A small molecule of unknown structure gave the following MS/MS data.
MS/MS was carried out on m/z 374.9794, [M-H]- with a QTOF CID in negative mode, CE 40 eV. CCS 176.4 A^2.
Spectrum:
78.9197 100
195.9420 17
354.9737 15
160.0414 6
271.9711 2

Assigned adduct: [M-H]-. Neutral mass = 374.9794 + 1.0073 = 375.9867 Da.
The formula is C16H10BrFN2O3 (+2.1 ppm, RDBE 12).
Fragment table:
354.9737 C16H8BrN2O3-, loss of hydrogen fluoride (FH)
78.9197 Br-, loss of C16H9FN2O3; bromide
So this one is N-(4-bromo-2-fluorophenyl)-2-methyl-1,3-dioxo-2,3-dihydro-1H-isoindole-5-carboxamide, C16H10BrFN2O3, with SMILES CN1C(=O)c2ccc(C(=O)Nc3ccc(Br)cc3F)cc2C1=O.
Similar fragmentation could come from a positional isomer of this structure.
